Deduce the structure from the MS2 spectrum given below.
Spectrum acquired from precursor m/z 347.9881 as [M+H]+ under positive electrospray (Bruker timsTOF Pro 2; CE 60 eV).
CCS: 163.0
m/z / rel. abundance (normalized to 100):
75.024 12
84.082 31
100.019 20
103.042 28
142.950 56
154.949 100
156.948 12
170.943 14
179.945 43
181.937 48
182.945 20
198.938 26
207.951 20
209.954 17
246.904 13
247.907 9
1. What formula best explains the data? C12H14BrNO4S
2. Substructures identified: carboxylic acid, sulfonamide, benzene ring, pyrrolidine, aryl bromide
3. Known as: 4-bromo-2-[(3-methylpyrrolidin-1-yl)sulfonyl]benzoic acid
4. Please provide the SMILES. C1CN(S(=O)(=O)c2cc(Br)ccc2C(=O)O)CC1C
